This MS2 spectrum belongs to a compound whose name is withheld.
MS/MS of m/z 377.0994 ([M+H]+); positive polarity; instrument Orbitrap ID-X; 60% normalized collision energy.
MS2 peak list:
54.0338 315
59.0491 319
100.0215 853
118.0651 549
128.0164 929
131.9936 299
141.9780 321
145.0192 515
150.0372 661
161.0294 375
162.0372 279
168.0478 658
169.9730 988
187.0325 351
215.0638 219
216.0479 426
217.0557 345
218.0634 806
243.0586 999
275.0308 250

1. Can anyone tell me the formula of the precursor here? C18H21N2O3S2+
2. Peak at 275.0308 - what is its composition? C13H11N2OS2+
3. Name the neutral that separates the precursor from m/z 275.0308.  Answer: C5H10O2
4. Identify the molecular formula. C18H20N2O3S2
5. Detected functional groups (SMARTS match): ester; methoxy; thioether; benzene ring; pyrimidine
6. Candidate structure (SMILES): CCC(Sc1nc2c(c(=O)n1-c1ccc(C)cc1)SCC2)C(=O)OC
